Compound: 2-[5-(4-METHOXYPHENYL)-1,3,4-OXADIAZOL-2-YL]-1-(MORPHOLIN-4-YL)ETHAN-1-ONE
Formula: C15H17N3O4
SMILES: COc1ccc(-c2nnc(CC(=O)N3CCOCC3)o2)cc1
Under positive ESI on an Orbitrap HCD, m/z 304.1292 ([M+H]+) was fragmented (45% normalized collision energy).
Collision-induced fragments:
135.0437 1000,
217.0609 591 = C11H9N2O3+,
114.0546 562 = C5H8NO2+,
88.0753 555 = C4H10NO+,
70.0284 506 = C3H4NO+,
146.0597 221,
174.0549 177 = C10H8NO2+,
149.0706 170 = C8H9N2O+
